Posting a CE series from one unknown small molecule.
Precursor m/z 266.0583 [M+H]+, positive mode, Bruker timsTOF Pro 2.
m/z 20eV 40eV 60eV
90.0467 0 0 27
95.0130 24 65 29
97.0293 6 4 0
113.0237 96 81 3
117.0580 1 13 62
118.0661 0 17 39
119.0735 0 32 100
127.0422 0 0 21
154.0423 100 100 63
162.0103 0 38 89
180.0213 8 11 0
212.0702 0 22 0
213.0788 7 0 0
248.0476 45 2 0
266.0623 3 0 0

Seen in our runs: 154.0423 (C8H9ClN+) tops the low-energy scan, 119.0735 (C8H9N+) tops the high-energy scan.
{"fragments": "248.0476 C13H11ClNO2+, 212.0702 C13H10NO2+, 180.0213 C9H7ClNO+, 162.0103 C9H5ClN+, 154.0423 C8H9ClN+, 127.0422 C9H5N+, 119.0735 C8H9N+, 118.0661 C8H8N+", "formula": "C13H12ClNO3", "smiles": "O=C(O)C1(C(=O)N2CCc3ccc(Cl)cc32)CC1"}
